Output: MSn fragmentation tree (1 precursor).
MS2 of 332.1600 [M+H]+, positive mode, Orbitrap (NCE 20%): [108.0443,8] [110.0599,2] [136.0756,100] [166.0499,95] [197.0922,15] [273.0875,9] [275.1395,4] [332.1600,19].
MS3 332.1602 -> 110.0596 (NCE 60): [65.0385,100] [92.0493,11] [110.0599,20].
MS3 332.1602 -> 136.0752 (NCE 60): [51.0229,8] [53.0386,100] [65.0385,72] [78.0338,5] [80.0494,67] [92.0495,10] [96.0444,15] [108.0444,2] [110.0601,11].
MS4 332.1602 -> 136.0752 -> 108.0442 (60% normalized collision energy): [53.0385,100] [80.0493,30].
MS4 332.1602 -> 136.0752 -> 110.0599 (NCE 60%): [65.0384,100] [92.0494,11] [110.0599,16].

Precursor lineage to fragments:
C17H22N3O4+ -(C11H14N2O3)-> C6H8NO+
C17H22N3O4+ -(C9H12N2O3)-> C8H10NO+ -(C2H4)-> C6H6NO+
C17H22N3O4+ -(C9H12N2O3)-> C8H10NO+ -(C2H2)-> C6H8NO+
1. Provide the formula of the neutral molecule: C17H21N3O4
2. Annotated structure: CCOc1ncccc1CN(C)C(=O)c1ccc(OC)nc1OC
